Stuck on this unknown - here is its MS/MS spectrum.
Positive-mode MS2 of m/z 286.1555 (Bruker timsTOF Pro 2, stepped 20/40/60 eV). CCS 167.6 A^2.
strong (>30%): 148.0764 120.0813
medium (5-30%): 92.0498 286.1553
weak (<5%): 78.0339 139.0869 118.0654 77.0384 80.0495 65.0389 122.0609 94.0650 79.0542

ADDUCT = [M+H]+
NEUTRAL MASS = 285.1477
PRECURSOR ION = C16H20N3O2+
FRAGMENTS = 148.0764 C9H10NO+; 120.0813 C8H10N+; 92.0498 C6H6N+
FORMULA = C16H19N3O2
RDBE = 9
GROUPS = amide, alcohol, pyridine
SMILES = O=C(CCCc1ccccn1)NCc1cccc(CO)n1
